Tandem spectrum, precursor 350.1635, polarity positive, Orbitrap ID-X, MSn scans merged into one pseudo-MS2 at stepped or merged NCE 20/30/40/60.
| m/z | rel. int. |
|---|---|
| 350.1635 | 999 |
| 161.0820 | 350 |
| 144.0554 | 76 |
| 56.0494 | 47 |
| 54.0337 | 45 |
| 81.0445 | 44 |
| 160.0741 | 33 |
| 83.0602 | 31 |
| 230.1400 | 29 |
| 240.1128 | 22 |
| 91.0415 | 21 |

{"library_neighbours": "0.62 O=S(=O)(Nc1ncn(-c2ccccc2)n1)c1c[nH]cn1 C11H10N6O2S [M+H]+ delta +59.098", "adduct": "[M+H]+", "candidate_formulas": "C16H23N5O2S (-2.9 ppm), C10H22F3N5O5 (-3.1 ppm), C14H17F2N9 (-3.7 ppm), C8H25ClFN9OS (-3.8 ppm), C16H20F5N3 (-4.3 ppm); 27 CHNOPSFCl formulas within 5 ppm", "formula": "C16H23N5O2S", "fragments": "161.0820 C8H9N4+, 160.0741 C8H8N4+, 144.0554 C8H6N3+, 83.0602 C4H7N2+, 81.0445 C4H5N2+, 56.0494 C3H6N+, 54.0337 C3H4N+", "smiles": "CCCCS(=O)(=O)N1CCN(c2ccc(-n3cccc3)nn2)CC1"}
